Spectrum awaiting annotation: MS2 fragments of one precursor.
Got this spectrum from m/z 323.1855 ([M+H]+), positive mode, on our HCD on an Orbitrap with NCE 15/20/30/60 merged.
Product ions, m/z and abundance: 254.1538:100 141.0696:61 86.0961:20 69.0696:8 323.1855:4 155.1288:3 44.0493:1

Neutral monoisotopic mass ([M+H]+): 323.1855 - 1.0073 = 322.1782 Da
14 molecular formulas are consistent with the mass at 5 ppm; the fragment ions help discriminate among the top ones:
C12H19FN10 +1.3 ppm, 48%
C11H26N6O3S -1.5 ppm, 68%
C9H20F2N10O -2.3 ppm, 100%
C19H22N4O -3.5 ppm, 100%
C11H24ClFN8 -4.4 ppm, 68%
Result: C19H22N4O (-3.5 ppm, RDBE 11). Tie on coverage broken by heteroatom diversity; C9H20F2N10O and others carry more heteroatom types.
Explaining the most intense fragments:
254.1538 C17H20NO+, loss of C2H3N3
141.0696 C11H9+, loss of C8H14N4O
86.0961 C5H12N+, loss of C14H11N3O
69.0696 C5H9+, loss of C14H14N4O
The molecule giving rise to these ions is c1(CC(=O)NC(Cn2ccnn2)C(C)C)cccc2ccccc12 (C19H22N4O).
